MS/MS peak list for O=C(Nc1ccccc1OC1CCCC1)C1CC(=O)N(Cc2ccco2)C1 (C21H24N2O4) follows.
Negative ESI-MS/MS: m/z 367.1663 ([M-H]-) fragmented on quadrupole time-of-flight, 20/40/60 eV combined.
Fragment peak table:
107.038:163 <C6H5NO->
108.046:856 <C6H6NO->
118.030:77 <C7H4NO->
134.025:519 <C7H4NO2->
158.062:25 <C10H8NO->
190.050:47 <C10H8NO3->
281.095:21 <C16H13N2O3->
299.105:615 <C16H15N2O4->
367.167:1000 <C21H23N2O4->
Collision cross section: 191.6
